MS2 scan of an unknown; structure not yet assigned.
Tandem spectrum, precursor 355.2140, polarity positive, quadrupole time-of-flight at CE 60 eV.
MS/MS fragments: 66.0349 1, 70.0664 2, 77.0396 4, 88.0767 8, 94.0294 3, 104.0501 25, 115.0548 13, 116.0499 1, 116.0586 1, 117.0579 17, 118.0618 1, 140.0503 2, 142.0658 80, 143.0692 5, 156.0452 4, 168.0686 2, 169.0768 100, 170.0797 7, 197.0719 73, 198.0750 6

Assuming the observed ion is [M+H]+, M is 355.2140 - 1.0073 = 354.2067 Da.
At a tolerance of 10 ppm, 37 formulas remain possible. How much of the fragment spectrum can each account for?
C20H26N4O2 +3.2 ppm, 90%
C10H24F2N10O2 +4.4 ppm, 55%
C15H24F2N8 -7.0 ppm, 39%
C13H23FN10O +7.6 ppm, 42%
C25H26N2 -8.1 ppm, 67%
The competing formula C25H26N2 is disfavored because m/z 197.0719, explained by C20H26N4O2 as C12H9N2O+, is not a subformula ion of it.
With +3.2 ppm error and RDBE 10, C20H26N4O2 fits the fragments better than the alternatives.
Fragment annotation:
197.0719 C12H9N2O+, loss of C8H18N2O
169.0768 C11H9N2+, loss of C9H18N2O2
94.0294 C5H4NO+, loss of C15H23N3O
88.0767 C4H10NO+, loss of C16H17N3O
77.0396 C6H5+, loss of C14H22N4O2; phenyl
Fragment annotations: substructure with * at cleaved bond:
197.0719 *C(=O)c1cnc(-c2ccccc2)nc1C
169.0768 *c1cnc(-c2ccccc2)nc1C
88.0767 *N1CCOCC1
77.0396 *c1ccccc1
Assigned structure C1COCCN1C(C)(C)CNC(=O)c1cnc(-c2ccccc2)nc1C; molecular formula C20H26N4O2.
